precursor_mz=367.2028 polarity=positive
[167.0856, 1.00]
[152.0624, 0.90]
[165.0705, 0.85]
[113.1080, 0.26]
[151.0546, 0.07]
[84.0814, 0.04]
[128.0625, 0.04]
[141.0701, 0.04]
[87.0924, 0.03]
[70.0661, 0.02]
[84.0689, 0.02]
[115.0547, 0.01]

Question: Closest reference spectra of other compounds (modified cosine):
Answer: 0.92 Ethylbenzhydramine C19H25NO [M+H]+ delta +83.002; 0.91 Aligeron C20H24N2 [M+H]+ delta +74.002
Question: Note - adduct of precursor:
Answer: [M+H]+
Question: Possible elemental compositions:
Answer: C16H28F2N2O5 (-3.0 ppm), C22H26N2O3 (+3.2 ppm), C10H26F4N8S (+4.9 ppm), C12H27ClF4N6 (+9.1 ppm); 50 CHNOPSFCl formulas within 10 ppm
Question: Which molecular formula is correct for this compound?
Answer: C22H26N2O3
Question: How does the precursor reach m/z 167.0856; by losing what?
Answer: C9H16N2O3
Question: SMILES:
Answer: C(=O)(C(c1ccccc1)c1ccccc1)N1CCN(C(C)CC(=O)O)CC1
Question: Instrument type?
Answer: Bruker timsTOF Pro 2
Question: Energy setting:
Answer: 60 eV
